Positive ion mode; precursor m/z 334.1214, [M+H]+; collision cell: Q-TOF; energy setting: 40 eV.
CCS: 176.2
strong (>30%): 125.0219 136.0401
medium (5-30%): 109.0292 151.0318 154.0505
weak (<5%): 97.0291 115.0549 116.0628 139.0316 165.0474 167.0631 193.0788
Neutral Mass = 333.1132
Precursor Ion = C18H21ClNO3+
Fragments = 154.0505 C7H8NO3+, 151.0318 C9H8Cl+, 136.0401 C7H6NO2+
Formula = C18H20ClNO3
Rdbe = 9
Groups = carboxylic acid; tertiary amine; benzene ring; pyrrolidine; furan; aryl chloride
Smiles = CC1(C)C(c2ccc(Cl)cc2)CCN1Cc1ccoc1C(=O)O
Name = 3-{[3-(4-chlorophenyl)-2,2-dimethylpyrrolidin-1-yl]methyl}furan-2-carboxylic acid
